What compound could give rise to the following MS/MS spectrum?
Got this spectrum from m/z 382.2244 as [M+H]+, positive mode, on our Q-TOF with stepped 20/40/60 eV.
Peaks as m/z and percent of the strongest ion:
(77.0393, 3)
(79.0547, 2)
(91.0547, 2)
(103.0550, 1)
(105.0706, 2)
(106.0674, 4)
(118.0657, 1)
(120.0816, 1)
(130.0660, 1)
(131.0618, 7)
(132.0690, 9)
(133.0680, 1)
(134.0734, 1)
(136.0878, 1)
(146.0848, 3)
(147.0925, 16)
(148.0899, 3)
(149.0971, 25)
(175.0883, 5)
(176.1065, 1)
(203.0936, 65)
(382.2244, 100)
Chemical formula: C21H27N5O2. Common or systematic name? N-[(4-methoxy-3,5-dimethylphenyl)methyl]-N,1',3',5'-tetramethyl-1H,1'H-[3,4'-bipyrazole]-5-carboxamide. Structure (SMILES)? COc1c(C)cc(CN(C)C(=O)c2cc(-c3c(C)nn(C)c3C)n[nH]2)cc1C.
